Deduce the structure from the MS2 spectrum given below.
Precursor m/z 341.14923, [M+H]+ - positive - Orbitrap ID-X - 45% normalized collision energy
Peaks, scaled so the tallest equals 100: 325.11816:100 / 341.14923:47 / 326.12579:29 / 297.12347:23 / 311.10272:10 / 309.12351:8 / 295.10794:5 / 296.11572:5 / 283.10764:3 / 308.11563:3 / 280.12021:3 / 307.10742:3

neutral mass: 340.1423
precursor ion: C19H21N2O4+
fragments: 326.12579 C18H18N2O4+, 325.11816 C18H17N2O4+, 311.10272 C17H15N2O4+, 309.12351 C18H17N2O3+, 297.12347 C17H17N2O3+, 296.11572 C17H16N2O3+, 295.10794 C17H15N2O3+, 283.10764 C16H15N2O3+
neutral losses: CH3 (a methyl radical) to 326.12579, CH4O (methanol) to 309.12351
formula: C19H20N2O4
rdbe: 11
groups: methoxy; aniline nitrogen; benzene ring; pyridine
smiles: COc1cc(N)c(-c2ccc3cc(OC)c(OC)cc3n2)cc1OC
